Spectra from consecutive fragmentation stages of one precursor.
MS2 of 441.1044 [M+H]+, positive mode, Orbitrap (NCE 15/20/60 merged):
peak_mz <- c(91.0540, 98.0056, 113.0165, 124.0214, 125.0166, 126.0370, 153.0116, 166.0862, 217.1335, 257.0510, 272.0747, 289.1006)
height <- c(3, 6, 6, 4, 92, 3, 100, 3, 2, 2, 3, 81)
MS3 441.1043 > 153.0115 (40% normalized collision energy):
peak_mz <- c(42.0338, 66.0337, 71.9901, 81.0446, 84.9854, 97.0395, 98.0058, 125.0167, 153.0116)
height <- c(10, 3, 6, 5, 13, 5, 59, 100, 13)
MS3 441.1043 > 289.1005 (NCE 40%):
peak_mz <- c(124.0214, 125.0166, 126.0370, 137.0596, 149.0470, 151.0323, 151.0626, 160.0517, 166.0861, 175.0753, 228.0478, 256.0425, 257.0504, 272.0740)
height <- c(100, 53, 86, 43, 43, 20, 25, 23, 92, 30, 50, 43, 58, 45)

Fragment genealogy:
C21H21N4O3S2+ -(C15H16N2O2S)-> C6H5N2OS+
C21H21N4O3S2+ -(C6H4N2OS)-> C15H17N2O2S+
Formula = C21H20N4O3S2
Smiles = COc1cccc(C2CC(c3cccs3)=NN2C(=O)CSc2ncccn2)c1OC
